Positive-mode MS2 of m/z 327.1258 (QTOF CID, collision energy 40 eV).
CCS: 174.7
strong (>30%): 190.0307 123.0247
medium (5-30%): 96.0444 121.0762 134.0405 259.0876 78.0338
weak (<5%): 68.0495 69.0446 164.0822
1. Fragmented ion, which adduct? [M+H]+
2. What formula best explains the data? C17H15FN4O2
3. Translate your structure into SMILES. O=C(c1cc(-c2ccccc2F)on1)N1CCC(n2cccn2)C1
4. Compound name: 5-(2-fluorophenyl)-3-[3-(1H-pyrazol-1-yl)pyrrolidine-1-carbonyl]-1,2-oxazole
